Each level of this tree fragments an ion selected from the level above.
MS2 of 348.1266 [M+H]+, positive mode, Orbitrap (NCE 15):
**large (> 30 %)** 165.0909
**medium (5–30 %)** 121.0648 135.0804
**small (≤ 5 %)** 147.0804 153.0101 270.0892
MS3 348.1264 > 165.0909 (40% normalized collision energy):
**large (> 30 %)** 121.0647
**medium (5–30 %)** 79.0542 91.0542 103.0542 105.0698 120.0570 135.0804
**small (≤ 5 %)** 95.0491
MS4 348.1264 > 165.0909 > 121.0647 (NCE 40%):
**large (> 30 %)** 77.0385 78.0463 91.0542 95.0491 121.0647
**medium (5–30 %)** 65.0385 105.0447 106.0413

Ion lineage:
C18H22NO4S+ -(C8H9NO2S)-> C10H13O2+ -(C2H4O)-> C8H9O+
FORMULA: C18H21NO4S
SMILES: COc1ccc(C(CCO)NC(=O)c2cc3c(s2)CCOC3)cc1
